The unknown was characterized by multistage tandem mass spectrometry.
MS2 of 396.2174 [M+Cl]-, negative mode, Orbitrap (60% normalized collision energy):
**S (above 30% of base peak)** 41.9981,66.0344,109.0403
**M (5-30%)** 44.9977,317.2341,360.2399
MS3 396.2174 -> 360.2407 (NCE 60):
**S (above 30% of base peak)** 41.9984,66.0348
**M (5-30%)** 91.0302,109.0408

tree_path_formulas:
C19H31ClN5O2- -(ClH)-> C19H30N5O2-
1. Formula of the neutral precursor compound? C19H31N5O2
2. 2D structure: CN1CCC(N2CCC(CCNC(=O)c3ccc(C(N)=O)[nH]3)CC2)CC1
